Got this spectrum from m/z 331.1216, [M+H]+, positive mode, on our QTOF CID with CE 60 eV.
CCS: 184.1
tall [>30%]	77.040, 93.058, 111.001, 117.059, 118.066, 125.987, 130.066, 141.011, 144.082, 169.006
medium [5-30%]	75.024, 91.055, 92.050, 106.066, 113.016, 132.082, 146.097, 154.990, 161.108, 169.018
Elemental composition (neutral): C18H19ClN2O2. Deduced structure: COc1cc(C(=O)N2CCC(Cc3ccncc3)C2)ccc1Cl.
